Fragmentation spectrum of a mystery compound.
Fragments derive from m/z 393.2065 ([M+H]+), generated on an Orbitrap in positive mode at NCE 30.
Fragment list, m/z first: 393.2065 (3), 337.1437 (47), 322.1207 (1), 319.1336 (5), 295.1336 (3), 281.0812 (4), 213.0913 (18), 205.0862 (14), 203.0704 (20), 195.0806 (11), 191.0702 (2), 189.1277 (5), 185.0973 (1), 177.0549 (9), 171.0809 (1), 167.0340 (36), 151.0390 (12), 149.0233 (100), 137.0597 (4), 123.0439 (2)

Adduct [M+H]+ -> M = 393.2065 - 1.0073 = 392.1992 Da
Tolerance 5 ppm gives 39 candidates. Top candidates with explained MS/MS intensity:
C25H28O4 +1.2 ppm, 100%
C22H29FO5 -1.7 ppm, 76%
C23H30F2OS +1.7 ppm, 91%
C13H28F4N6OS +2.8 ppm, 81%
The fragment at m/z 213.0913 argues against C23H30F2OS, since only C25H28O4 gives a fit, namely C14H13O2+.
C25H28O4 (+1.2 ppm, RDBE 12) gives the best fit to the product ions.
How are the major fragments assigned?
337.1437 C21H21O4+, loss of butene (C4H8)
213.0913 C14H13O2+, loss of C11H16O2
205.0862 C12H13O3+, loss of C13H16O
203.0704 C12H11O3+, loss of C13H18O
195.0806 C14H11O+, loss of C11H18O3
151.0390 C8H7O3+, loss of C17H22O
149.0233 C8H5O3+, loss of C17H24O
Putative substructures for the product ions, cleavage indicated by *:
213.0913 *c1ccc2c(c1CC=C(C)C)OC(*)CC2=O
205.0862 *Oc1c(C(*)=O)ccc(O)c1CC=C(C)C
203.0704 *Oc1c(C(*)=O)ccc(O)c1CC=C(C)C
Compound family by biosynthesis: Shikimates and Phenylpropanoids > Flavonoids > Flavanones
Source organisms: Glycyrrhiza glabra, Sophora jaubertii, Sophora alopecuroides and 6 more
Our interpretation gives Glabrol (C25H28O4): CC(C)=CCc1cc(C2CC(=O)c3ccc(O)c(CC=C(C)C)c3O2)ccc1O
